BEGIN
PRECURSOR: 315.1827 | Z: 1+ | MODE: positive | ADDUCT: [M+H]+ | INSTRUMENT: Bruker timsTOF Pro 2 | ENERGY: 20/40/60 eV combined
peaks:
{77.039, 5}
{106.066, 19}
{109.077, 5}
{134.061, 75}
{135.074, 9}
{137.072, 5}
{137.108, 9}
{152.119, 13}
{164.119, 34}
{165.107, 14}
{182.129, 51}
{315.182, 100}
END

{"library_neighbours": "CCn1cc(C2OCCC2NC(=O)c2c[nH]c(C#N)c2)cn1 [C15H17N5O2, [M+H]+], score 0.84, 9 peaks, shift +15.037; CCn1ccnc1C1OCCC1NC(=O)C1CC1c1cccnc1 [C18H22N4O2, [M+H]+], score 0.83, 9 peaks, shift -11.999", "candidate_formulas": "C17H22N4O2 (+3.7 ppm), C14H26ClF3N2 (+5.6 ppm), C9H26N6O4S (+5.7 ppm), C14H28F2O3S (+8.6 ppm); 26 CHNOPSFCl formulas within 10 ppm", "formula": "C17H22N4O2", "smiles": "O1CCC(NC(=O)Cc2ccc(C)nc2)C1c1nccn1CC"}
